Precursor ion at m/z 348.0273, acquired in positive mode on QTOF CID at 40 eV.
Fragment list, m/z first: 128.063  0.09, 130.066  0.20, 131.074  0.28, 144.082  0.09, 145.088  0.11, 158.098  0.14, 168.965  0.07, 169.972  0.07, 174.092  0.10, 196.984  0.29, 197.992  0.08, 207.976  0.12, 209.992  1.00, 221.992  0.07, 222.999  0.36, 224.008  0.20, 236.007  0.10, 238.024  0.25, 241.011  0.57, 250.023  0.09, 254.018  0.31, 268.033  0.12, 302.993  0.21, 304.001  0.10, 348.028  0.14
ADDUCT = [M+H]+
NEUTRAL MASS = 347.0191
FRAGMENTS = 302.993 C11H14BrNO2S+; 254.018 C11H13BrNO+; 238.024 C11H13BrN+; 224.008 C10H11BrN+; 222.999 C10H10BrN+; 209.992 C9H9BrN+; 196.984 C8H8BrN+; 131.074 C9H9N+
FORMULA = C13H18BrNO3S
SMILES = CS(=O)(=O)CCN1CCOC(c2ccc(Br)cc2)C1
